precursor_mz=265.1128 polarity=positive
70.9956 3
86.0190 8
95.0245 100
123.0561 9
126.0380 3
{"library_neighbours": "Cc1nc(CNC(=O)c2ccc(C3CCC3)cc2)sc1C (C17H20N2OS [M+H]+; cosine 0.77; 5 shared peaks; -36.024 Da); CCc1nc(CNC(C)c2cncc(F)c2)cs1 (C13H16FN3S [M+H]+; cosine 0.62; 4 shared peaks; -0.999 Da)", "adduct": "[M+H]+", "formula": "C12H16N4OS", "precursor_ion": "C12H17N4OS+", "fragments": "126.0380 C6H8NS+, 123.0561 C6H7N2O+, 95.0245 C4H3N2O+", "rdbe": "7", "groups": "amide; pyrazole; thiazole", "smiles": "CCn1cc(C(=O)NCc2nc(C)c(C)s2)cn1", "name": "N-[(4,5-dimethyl-1,3-thiazol-2-yl)methyl]-1-ethyl-1H-pyrazole-4-carboxamide", "instrument": "Bruker timsTOF Pro 2", "collision_energy": "60 eV"}
